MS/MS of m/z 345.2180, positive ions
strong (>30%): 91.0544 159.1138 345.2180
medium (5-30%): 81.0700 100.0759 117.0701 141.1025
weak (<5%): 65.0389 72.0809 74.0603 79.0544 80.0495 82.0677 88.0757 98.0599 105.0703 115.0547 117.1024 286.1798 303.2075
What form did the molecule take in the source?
[M+H]+
Exact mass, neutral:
344.2100
What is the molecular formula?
C20H28N2O3
Give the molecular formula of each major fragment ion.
159.1138 C7H15N2O2+, 141.1025 C7H13N2O+, 117.1024 C5H13N2O+, 117.0701 C9H9+, 100.0759 C5H10NO+, 91.0544 C7H7+, 81.0700 C6H9+
Structural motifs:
amide; benzene ring; morpholine
Identify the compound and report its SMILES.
CC(=O)NCC1CN(C(=O)C2CCC(c3ccccc3)CC2)CCO1
Instrument:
Bruker timsTOF Pro 2
Collision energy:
20/40/60 eV combined
CCS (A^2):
190.2
